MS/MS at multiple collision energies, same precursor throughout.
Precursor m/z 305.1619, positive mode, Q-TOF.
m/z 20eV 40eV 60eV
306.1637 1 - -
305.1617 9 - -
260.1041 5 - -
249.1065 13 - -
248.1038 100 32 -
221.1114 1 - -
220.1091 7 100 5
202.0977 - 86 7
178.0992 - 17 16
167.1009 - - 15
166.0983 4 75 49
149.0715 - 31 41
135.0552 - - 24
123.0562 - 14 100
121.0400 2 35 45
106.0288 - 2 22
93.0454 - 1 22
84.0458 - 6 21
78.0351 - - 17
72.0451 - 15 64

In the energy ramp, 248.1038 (C12H14N3O3+) starts as the base peak and 123.0562 (C6H7N2O+) ends as it.
Adduct: [M+H]+
Fragments: 248.1038 C12H14N3O3+; 220.1091 C11H14N3O2+; 202.0977 C11H12N3O+; 178.0992 C9H12N3O+; 166.0983 C8H12N3O+; 149.0715 C8H9N2O+; 135.0552 C7H7N2O+; 123.0562 C6H7N2O+
Formula: C15H20N4O3
Smiles: N(C(=O)C1CC(=O)N(CC)C1)c1ccc(C(=O)N(C)C)cn1
Name: 6-(1-ethyl-5-oxopyrrolidine-3-amido)-N,N-dimethylpyridine-3-carboxamide
